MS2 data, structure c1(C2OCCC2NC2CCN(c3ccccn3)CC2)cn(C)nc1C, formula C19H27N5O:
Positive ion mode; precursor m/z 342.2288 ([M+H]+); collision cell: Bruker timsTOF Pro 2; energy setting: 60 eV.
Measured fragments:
Ion m/z      height
-------------------------
78.0338      37.1
80.0497      4.0
106.0656     2.3
107.0606     100.0
109.0763     26.9
116.0499     3.4
119.0606     4.6
121.0765     3.8
132.0680     3.1
133.0766     24.9
145.0772     2.7
146.0834     3.3
149.1081     3.3
159.0932     2.4
161.1076     5.9
167.1173     2.1
Collision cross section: 173.7
